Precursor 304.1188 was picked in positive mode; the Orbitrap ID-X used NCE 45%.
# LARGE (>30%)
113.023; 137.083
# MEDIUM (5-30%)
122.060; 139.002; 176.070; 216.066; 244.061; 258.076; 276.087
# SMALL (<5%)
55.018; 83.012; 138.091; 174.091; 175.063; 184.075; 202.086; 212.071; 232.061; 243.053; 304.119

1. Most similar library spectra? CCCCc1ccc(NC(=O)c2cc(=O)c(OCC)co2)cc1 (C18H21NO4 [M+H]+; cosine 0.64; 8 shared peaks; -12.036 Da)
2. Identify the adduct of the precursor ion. [M+H]+
3. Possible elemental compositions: C9H23ClN3O4P (+0.2 ppm), C16H17NO5 (+2.8 ppm), C10H19F2NO7 (-4.7 ppm); 18 CHNOPSFCl formulas within 5 ppm
4. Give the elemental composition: C16H17NO5
5. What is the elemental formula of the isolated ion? C16H18NO5+
6. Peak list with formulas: 276.087 C14H14NO5+, 258.076 C14H12NO4+, 244.061 C13H10NO4+, 216.066 C12H10NO3+, 139.002 C6H3O4+, 137.083 C8H11NO+, 122.060 C7H8NO+, 113.023 C5H5O3+
7. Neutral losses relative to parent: C2H4 (ethylene) to 276.087, C2H6O (ethanol) to 258.076
8. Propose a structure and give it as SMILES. CCOc1coc(C(=O)Nc2cc(C)ccc2OC)cc1=O
